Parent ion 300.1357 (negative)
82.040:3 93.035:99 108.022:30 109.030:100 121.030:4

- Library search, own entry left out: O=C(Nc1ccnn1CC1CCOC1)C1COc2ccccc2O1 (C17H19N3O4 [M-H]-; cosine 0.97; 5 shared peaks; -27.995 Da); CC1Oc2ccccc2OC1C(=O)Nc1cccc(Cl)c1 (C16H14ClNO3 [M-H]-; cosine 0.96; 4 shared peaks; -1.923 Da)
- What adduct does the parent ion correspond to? [M-H]-
- what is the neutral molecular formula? C16H19N3O3
- What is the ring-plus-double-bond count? 9
- Present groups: amide; benzene ring; pyrazole
- Output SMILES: CC(C)Cn1nccc1NC(=O)C1COc2ccccc2O1
- Instrument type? Bruker timsTOF Pro 2
- CE: 60 eV
- CCS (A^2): 172.9
